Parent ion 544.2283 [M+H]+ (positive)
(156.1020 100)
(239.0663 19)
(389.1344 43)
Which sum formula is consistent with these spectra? C28H31F6NO3. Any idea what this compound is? Autotaxin modulator 1. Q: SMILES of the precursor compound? CC(c1ccc2ccc(OC3CCC(C(F)(F)F)CC3)c(C(F)(F)F)c2c1)N1C2CCC1CC(C(=O)O)C2. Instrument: Orbitrap ID-X. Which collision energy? NCE 30%.
